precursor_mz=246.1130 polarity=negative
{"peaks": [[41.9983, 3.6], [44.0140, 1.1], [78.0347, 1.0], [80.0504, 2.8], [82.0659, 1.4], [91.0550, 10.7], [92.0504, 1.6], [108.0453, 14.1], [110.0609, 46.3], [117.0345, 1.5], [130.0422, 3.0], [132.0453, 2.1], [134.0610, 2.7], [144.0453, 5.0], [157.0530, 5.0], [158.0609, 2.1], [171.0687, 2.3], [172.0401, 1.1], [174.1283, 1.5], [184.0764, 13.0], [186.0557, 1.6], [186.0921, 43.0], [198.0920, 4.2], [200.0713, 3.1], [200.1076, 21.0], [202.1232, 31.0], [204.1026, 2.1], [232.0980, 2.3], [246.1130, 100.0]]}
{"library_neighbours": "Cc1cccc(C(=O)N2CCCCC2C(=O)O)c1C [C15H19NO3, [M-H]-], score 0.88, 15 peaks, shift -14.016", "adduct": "[M-H]-", "candidate_formulas": "C12H19F2NS (-1.4 ppm), C14H17NO3 (-2.3 ppm), C9H17F4NO2 (+3.0 ppm); 6 CHNOPSFCl formulas within 5 ppm", "formula": "C14H17NO3", "fragments": "202.1232 C13H16NO-, 186.0921 C12H12NO-, 110.0609 C6H8NO-", "name": "1-(2-METHYLBENZOYL)PIPERIDINE-2-CARBOXYLIC ACID", "smiles": "Cc1ccccc1C(=O)N1CCCCC1C(=O)O", "instrument": "Orbitrap ID-X, MSn scans merged into one pseudo-MS2", "collision_energy": "stepped or merged NCE 20/30/40/60"}
